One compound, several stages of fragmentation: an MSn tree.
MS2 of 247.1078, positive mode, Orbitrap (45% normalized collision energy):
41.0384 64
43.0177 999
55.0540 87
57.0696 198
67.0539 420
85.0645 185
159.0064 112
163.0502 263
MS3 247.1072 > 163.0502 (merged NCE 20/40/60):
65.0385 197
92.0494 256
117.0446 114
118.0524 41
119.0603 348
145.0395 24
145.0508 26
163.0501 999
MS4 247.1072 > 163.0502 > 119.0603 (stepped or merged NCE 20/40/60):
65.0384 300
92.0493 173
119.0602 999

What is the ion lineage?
C13H15N2O3+ -(C5H8O)-> C8H7N2O2+ -(CO2)-> C7H7N2+
Precursor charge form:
[M+H]+
Which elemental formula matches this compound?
C13H14N2O3
Predicted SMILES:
O=C(O)c1ccc2c(c1)ncn2CC1CCCO1
